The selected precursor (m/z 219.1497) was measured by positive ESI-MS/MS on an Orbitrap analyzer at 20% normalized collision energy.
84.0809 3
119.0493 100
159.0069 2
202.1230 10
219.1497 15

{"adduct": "[M+H]+", "candidate_formulas": "C13H18N2O (+2.3 ppm), C10H19FN2O2 (-2.9 ppm)", "formula": "C13H18N2O", "neutral_losses": "H3N (ammonia) to 202.1230", "name": "1-(2-METHYLBENZOYL)PIPERIDIN-4-AMINE", "smiles": "Cc1ccccc1C(=O)N1CCC(N)CC1"}
